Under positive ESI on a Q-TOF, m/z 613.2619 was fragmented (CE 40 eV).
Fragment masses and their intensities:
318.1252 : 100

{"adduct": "[2M+Na]+", "neutral_mass": "295.1354", "formula": "C14H21N3O2S", "smiles": "CCc1cnc(CNC(=O)C2CCCCN2C(C)=O)s1"}
